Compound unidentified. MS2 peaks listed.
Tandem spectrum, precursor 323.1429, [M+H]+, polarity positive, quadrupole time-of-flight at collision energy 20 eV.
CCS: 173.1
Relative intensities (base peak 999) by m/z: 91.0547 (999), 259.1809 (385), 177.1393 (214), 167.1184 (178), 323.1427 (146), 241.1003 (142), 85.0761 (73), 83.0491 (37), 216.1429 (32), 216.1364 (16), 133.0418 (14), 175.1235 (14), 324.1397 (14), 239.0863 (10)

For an [M+H]+ ion, the uncharged species has mass 323.1429 - 1.0073 = 322.1356 Da.
Candidate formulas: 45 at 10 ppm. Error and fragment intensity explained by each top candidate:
C16H22N2O3S +1.6 ppm, 99%
C13H23FN2O4S -2.0 ppm, 99%
C14H27O4PS -3.5 ppm, 94%
C10H23N6O2PS +4.8 ppm, 99%
C9H19FN8O2S +6.4 ppm, 99%
Tied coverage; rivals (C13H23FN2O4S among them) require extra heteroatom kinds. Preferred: C16H22N2O3S, +1.6 ppm, RDBE 7.
Main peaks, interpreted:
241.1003 C11H17N2O2S+, loss of C5H6O
167.1184 C9H15N2O+, loss of C7H8O2S
91.0547 C7H7+, loss of C9H16N2O3S; benzyl/tropylium
85.0761 C4H9N2+, loss of C12H14O3S
83.0491 C5H7O+, loss of C11H16N2O2S
Proposed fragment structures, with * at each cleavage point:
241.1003 *N1CCN(S(=O)(=O)Cc2ccccc2)CC1
167.1184 *N1CCN(C(=O)C2CCC2)CC1
91.0547 *Cc1ccccc1
85.0761 *N1CCN(*)CC1
These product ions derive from C(=O)(C1CCC1)N1CCN(S(=O)(=O)Cc2ccccc2)CC1, molecular formula C16H22N2O3S.
